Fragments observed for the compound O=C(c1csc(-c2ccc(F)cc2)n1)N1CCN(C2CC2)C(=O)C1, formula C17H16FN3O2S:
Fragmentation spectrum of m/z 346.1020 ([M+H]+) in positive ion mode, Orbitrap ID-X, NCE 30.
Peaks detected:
mz intensity annotation
112.0994 0.23 C6H12N2+
205.0233 0.02 C10H6FN2S+
224.0175 0.64
249.0491 1.00 C12H10FN2OS+
289.0805 0.05 C15H14FN2OS+
302.1122 0.06 C16H17FN3S+
318.1070 0.08 C16H17FN3OS+
346.1015 0.22 C17H17FN3O2S+
